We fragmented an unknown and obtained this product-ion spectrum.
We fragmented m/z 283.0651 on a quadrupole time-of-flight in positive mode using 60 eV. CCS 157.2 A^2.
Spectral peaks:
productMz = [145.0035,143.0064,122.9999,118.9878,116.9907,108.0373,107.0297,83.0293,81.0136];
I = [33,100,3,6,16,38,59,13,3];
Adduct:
[M+H]+
Based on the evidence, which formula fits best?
C13H12ClFN2O2
Which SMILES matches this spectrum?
c1(C(=O)N(C)Cc2c(F)cccc2Cl)cc(C)no1
Which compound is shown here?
N-[(2-chloro-6-fluorophenyl)methyl]-N,3-dimethyl-1,2-oxazole-5-carboxamide
